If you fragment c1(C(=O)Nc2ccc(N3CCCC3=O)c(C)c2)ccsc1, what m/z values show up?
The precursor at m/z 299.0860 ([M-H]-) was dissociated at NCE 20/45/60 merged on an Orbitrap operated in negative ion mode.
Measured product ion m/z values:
{56.9799;5 65.9979;7 82.9955;79 90.0343;2 95.0132;9 107.0370;5 108.0449;9 134.0242;5 136.0399;80 215.0822;4 299.0861;100}
